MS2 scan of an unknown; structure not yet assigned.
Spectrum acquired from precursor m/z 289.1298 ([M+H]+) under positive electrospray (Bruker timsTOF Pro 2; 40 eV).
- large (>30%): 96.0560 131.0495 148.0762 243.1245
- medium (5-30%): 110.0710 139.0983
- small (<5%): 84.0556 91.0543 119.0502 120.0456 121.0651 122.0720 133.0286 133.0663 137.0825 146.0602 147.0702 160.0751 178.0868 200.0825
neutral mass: 288.1222
precursor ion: C14H17N4O3+
fragments: 243.1245 C13H15N4O+; 131.0495 C9H7O+; 96.0560 C4H6N3+
neutral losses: CH2O2 (formic acid (or H2O + CO)) to 243.1245
formula: C14H16N4O3
rdbe: 9
groups: carboxylic acid; tertiary amine; benzene ring
smiles: [nH]1nc(C)nc1CN1CCOc2ccccc2C1C(=O)O
